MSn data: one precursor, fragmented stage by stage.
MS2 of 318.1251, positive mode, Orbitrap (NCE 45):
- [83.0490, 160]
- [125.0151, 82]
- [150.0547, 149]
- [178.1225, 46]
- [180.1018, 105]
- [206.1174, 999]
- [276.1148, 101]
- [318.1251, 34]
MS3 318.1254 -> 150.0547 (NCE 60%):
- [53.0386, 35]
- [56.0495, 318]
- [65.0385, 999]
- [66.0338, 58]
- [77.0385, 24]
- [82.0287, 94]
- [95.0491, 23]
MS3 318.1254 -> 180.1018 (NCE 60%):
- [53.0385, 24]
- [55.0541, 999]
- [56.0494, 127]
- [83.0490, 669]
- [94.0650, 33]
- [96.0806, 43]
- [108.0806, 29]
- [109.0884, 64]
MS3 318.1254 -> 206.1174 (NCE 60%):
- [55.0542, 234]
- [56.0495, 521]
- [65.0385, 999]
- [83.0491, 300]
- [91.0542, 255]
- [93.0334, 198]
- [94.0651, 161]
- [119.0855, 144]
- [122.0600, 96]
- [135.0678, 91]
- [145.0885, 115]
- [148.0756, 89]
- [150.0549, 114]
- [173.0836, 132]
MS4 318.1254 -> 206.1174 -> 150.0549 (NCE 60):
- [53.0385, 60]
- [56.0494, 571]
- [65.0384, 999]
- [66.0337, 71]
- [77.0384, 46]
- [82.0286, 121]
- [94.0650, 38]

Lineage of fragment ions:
C18H21ClNO2+ -(C10H13Cl)-> C8H8NO2+
C18H21ClNO2+ -(C8H7Cl)-> C10H14NO2+
C18H21ClNO2+ -(C6H5Cl)-> C12H16NO2+ -(C4H8)-> C8H8NO2+
ADDUCT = [M+H]+
FORMULA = C18H20ClNO2
NAME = 4-(4-chlorophenyl)-1,7,7-trimethyl-4,6,7,8-tetrahydro-2,5(1H,3H)-quinolinedione
SMILES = c1cc(Cl)ccc1C1CC(=O)N(C)C2=C1C(=O)CC(C)(C)C2
